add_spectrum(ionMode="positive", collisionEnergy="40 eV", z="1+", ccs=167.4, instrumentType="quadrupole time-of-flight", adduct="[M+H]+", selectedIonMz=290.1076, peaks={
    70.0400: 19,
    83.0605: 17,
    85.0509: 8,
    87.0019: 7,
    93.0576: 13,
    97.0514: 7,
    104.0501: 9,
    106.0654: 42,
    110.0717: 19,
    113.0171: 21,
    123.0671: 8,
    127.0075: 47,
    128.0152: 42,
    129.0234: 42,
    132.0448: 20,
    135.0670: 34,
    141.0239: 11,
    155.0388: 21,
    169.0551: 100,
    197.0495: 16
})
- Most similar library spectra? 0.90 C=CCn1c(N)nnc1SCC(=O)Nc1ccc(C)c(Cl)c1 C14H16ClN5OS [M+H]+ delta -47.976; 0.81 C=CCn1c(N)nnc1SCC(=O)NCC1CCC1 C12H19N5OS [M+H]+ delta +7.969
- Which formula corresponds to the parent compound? C13H15N5OS
- Which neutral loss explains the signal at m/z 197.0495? C6H7N
- 2D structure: C=CCn1c(N)nnc1SCC(=O)Nc1ccccc1
